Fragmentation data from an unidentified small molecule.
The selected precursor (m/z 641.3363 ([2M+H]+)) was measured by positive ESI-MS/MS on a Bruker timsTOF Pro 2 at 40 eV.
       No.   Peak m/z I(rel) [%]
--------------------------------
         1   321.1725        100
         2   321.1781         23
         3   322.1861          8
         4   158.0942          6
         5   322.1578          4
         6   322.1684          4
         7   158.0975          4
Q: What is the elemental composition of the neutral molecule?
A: C19H20N4O
Q: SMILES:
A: O=c1[nH]c(NCC2CCN(c3ccccc3)C2)nc2ccccc12
